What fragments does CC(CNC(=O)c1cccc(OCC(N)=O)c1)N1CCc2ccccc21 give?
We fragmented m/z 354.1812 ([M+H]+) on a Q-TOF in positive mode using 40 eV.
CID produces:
- big peaks: 178.050
- mid-size peaks: 235.108,121.029,133.029
- small peaks: 132.045,150.056,161.029,190.087,162.092,105.034
